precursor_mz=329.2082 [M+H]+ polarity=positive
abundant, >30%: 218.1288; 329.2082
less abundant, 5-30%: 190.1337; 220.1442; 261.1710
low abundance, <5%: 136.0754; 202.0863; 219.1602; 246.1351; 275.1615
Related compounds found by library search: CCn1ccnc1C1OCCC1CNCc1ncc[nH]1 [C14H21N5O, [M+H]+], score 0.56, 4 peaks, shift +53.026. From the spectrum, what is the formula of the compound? C17H24N6O. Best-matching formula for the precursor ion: C17H25N6O+. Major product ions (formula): 261.1710 C14H21N4O+, 220.1442 C12H18N3O+, 219.1602 C12H19N4+, 218.1288 C12H16N3O+, 190.1337 C11H16N3+. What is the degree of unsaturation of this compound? 9. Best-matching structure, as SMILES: Cc1cc(C)nc(N2CCC(C(=O)NCCn3cccn3)CC2)n1. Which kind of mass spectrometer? Orbitrap ID-X. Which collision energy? 20% (normalized).
